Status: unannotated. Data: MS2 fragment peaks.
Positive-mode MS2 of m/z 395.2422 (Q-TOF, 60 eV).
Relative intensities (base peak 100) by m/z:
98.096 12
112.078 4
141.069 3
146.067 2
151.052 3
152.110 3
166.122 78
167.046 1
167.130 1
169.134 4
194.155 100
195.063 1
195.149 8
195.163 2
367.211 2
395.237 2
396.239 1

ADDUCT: [M+Na]+
FORMULA: C21H32N4O2
GROUPS: amide, piperidine, pyrazole
SMILES: O=C(CC1CCC1)Nc1cnn(CC2CCCCN2C(=O)CC2CCC2)c1
